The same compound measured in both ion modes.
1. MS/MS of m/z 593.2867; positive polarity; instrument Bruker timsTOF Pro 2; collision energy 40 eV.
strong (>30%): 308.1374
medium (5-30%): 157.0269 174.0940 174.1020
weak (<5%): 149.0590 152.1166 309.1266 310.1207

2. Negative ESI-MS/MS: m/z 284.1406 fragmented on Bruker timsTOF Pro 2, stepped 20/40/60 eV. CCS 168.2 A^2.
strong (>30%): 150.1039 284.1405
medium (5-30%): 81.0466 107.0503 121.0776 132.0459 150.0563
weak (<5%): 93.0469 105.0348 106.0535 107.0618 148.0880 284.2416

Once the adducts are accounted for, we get 285.1487 from 593.2867 as [2M+Na]+; 285.1479 from 284.1406 as [M-H]-.
FORMULA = C16H19N3O2
FRAGMENTS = from the [M-H]- precursor, 150.1039 C8H12N3-; 150.0563 C8H8NO2-; 132.0459 C8H6NO-; 107.0503 C7H7O-; 81.0466 C4H5N2-
SMILES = Cc1ccc(C(=O)N2CCCC(c3ccn[nH]3)C2)c(O)c1
